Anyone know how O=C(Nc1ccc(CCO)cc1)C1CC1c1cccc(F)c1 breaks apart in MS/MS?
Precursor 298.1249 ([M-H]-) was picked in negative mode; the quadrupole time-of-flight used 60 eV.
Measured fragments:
strong (>30%): 115.056 [C9H7-] 118.067 133.045 [C9H6F-] 135.061 [C9H8F-]
medium (5-30%): 106.066 [C7H8N-] 113.039 [C9H5-] 136.077 161.041 [C10H6FO-]
